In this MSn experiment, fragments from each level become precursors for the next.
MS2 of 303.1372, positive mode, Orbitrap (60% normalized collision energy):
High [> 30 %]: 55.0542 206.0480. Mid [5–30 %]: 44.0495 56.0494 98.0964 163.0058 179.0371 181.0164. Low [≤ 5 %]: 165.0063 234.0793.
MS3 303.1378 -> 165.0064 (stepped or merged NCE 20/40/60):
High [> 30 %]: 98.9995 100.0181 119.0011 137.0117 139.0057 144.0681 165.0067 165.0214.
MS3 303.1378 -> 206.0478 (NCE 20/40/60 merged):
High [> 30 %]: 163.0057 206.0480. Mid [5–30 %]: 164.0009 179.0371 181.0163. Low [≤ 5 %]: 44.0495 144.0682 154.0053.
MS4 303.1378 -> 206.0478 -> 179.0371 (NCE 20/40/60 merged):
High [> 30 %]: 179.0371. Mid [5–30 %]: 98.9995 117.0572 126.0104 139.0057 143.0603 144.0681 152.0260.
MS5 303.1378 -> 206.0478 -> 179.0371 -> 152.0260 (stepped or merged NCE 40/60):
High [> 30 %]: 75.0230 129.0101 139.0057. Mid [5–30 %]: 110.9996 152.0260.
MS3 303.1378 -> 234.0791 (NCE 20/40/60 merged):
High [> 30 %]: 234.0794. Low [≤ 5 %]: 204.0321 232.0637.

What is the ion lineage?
C16H20ClN4+ -(C6H11N)-> C10H9ClN3+ -(CHN)-> C9H8ClN2+ -(CHN)-> C8H7ClN+
C16H20ClN4+ -(C4H7N)-> C12H13ClN3+
Adduct	[M+H]+
Formula	C16H19ClN4
Name	6-chloro-2-(4-cyclobutylpiperazin-1-yl)quinoxaline
Smiles	Clc1ccc2nc(N3CCN(C4CCC4)CC3)cnc2c1
